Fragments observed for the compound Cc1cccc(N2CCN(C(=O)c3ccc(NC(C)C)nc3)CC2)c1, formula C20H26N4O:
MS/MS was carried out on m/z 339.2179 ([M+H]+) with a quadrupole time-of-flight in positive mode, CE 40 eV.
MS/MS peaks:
# mz;Relative;assignment
93.045;57;C5H5N2+
121.040;1000;C6H5N2O+
123.056;143;C6H7N2O+
146.096;22;C10H12N+
163.087;162;C9H11N2O+
175.123;36;C11H15N2+
239.118;44;
Collision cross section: 197.1
